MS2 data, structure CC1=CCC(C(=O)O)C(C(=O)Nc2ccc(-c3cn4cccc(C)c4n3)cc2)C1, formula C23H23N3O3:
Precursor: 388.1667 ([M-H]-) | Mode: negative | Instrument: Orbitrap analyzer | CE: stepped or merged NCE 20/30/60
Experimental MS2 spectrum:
abundant (> 30 %): [165.054	222.102]
less abundant (5–30 %): [106.042	121.065	130.053	344.175	388.164]
low abundance (≤ 5 %): [41.998	137.060	147.044	370.154]
